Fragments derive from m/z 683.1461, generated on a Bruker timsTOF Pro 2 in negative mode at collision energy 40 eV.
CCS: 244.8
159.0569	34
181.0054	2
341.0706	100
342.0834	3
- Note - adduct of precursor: [2M-H]-
- What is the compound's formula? C18H15ClN2O3
- Please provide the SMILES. O=C(O)CC(NC(=O)c1cccc2[nH]ccc12)c1cccc(Cl)c1
- What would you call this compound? 3-(3-chlorophenyl)-3-[(1H-indol-4-yl)formamido]propanoic acid
